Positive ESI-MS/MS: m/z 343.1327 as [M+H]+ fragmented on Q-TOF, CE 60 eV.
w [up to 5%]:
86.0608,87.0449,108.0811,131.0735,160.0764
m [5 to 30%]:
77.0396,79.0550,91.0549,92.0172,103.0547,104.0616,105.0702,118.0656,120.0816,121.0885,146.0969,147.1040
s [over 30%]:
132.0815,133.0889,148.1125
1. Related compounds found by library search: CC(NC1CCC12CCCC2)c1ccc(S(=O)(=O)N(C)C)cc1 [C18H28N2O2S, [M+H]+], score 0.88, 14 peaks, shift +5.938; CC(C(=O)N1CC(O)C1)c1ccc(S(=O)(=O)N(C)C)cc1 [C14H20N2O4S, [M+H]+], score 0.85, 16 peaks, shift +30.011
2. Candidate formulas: C14H20FN4O3P (-0.8 ppm), C15H22N2O5S (+1.4 ppm), C21H17F3O (+6.6 ppm); 75 CHNOPSFCl formulas within 10 ppm
3. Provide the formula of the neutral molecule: C15H22N2O5S
4. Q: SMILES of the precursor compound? CC(NC(=O)C(C)(C)C(=O)O)c1ccc(S(=O)(=O)N(C)C)cc1
